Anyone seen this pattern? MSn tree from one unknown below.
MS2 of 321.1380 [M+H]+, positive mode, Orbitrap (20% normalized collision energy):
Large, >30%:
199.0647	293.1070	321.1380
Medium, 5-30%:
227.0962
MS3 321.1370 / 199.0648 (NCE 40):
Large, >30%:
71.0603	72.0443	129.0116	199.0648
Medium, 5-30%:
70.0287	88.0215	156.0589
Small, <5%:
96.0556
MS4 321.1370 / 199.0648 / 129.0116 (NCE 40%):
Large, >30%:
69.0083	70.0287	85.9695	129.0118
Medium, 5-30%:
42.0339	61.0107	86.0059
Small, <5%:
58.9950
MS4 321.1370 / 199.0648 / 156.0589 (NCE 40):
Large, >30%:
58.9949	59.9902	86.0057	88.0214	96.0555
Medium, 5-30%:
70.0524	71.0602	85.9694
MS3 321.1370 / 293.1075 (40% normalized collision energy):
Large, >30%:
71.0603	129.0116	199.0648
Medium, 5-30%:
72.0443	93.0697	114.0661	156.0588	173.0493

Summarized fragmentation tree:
C15H21N4O2S+, minus C8H10O gives C7H11N4OS+, minus CHNO gives C6H10N3S+
C15H21N4O2S+, minus C2H4 gives C13H17N4O2S+
- Formula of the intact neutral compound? C15H20N4O2S
- What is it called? 4-ethoxy-N,N-dimethyl-6-[(2-phenoxyethyl)sulfanyl]-1,3,5-triazin-2-amine
- Structure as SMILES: CCOc1nc(SCCOc2ccccc2)nc(N(C)C)n1
